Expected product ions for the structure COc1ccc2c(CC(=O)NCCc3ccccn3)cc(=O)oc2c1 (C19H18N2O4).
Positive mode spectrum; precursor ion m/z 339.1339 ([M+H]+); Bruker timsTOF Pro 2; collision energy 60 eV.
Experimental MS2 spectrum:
{78.034;0.22(C5H4N+) 94.066;0.07(C6H8N+) 102.047;0.11(C8H6+) 106.066;1.00(C7H8N+) 118.042;0.15(C8H6O+) 133.065;0.05(C9H9O+) 145.066;0.08(C10H9O+) 146.037;0.11(C9H6O2+) 151.040;0.07 161.061;0.48(C10H9O2+) 174.032;0.10 217.051;0.10(C12H9O4+)}
CCS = 181.4
